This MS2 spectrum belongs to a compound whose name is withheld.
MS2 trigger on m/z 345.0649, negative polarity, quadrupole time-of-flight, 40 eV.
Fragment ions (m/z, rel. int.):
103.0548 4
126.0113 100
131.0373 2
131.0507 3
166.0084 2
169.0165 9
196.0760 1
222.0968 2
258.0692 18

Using [M-H]-, the arithmetic 345.0649 + 1.0073 gives 346.0722 Da for M.
113 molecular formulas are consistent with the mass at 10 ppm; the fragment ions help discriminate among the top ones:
C10H14F4N4O3S -0.3 ppm, 100%
C17H15ClN2O4 +0.4 ppm, 99%
C13H13F3N4O2S +3.0 ppm, 100%
C13H16F2N4OS2 -3.4 ppm, 100%
On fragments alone C17H15ClN2O4 and C10H14F4N4O3S are a draw. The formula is C17H15ClN2O4 (+0.4 ppm, RDBE 11).
Formulas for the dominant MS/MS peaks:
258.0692 C15H13ClNO-, loss of C2HNO3
169.0165 C7H6ClN2O-, loss of C10H8O3
131.0507 C9H7O-, loss of C8H7ClN2O3
126.0113 C6H5ClN-, loss of C11H9NO4
103.0548 C8H7-, loss of C9H7ClN2O4
Bond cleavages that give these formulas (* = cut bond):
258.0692 *c1ccc(CCC(=O)Nc2ccc(Cl)c(*)c2)cc1
169.0165 *Nc1ccc(Cl)c(C(N)=O)c1
126.0113 *Nc1ccc(Cl)c(*)c1
103.0548 *CCc1ccc(*)cc1
We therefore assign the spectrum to NC(=O)c1cc(NC(=O)CCc2ccc(C(=O)O)cc2)ccc1Cl, a compound of formula C17H15ClN2O4.
